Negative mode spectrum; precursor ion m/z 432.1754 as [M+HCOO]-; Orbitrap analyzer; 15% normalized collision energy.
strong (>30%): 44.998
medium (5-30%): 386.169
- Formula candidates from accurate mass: C13H30FN5O3S2 (-0.5 ppm), C18H24F3N3O3 (+0.6 ppm), C12H26FN5O8 (+1.7 ppm), C14H23F2N9S (+1.8 ppm), C21H26FN3OS (-2.2 ppm); 40 CHNOPSFCl formulas within 5 ppm
- Top-ranked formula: C18H24F3N3O3
- 2D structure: c1coc(C(=O)N2CCC(NC(=O)C3CCCN(CC(F)(F)F)C3)CC2)c1
- Which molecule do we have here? N-[1-(furan-2-carbonyl)piperidin-4-yl]-1-(2,2,2-trifluoroethyl)piperidine-3-carboxamide
